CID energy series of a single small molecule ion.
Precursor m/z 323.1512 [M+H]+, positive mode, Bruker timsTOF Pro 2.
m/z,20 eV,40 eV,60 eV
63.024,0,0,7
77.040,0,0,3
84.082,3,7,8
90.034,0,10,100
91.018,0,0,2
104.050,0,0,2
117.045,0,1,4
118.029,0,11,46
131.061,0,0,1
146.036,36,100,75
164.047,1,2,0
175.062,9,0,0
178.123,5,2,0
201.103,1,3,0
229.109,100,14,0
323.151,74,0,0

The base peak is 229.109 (C12H13N4O+) when the collision energy is low and 90.034 (C6H4N+) when it is high.
- Give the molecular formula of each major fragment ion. 229.109 C12H13N4O+, 146.036 C7H4N3O+, 90.034 C6H4N+
- What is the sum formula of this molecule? C18H18N4O2
- Deduced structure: O=C(c1cccc2nn[nH]c12)N1CCCC1COc1ccccc1
